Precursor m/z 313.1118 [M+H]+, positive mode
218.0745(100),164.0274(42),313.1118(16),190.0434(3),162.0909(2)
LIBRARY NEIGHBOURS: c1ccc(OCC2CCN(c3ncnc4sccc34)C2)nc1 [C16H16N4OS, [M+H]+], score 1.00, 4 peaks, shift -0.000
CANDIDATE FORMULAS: C16H16N4OS (+0.1 ppm), C8H18ClFN8S (-0.8 ppm), C13H14F2N4O3 (+3.6 ppm), C11H16F4N4S (+4.3 ppm); 22 CHNOPSFCl formulas within 5 ppm
FORMULA: C16H16N4OS
RDBE: 11
SMILES: CSc1ccc(C(O)CNc2ncnc3ncccc23)cc1
INSTRUMENT: Orbitrap ID-X
COLLISION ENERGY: 30% (normalized)
